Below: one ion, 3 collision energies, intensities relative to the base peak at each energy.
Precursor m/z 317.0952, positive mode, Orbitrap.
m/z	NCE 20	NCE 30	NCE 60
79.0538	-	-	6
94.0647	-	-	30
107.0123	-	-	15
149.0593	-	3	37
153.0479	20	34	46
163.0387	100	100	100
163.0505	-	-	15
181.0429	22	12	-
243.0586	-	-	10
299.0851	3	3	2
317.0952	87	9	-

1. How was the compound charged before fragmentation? [M+H]+
2. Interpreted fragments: 181.0429 C8H9N2OS+, 163.0387 C9H7O3+, 153.0479 C7H9N2S+, 149.0593 C9H9O2+, 107.0123 C6H3O2+
3. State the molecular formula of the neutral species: C16H16N2O3S
4. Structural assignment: Cc1cc(C)nc(SCC(=O)c2ccc3c(c2)OCCO3)n1
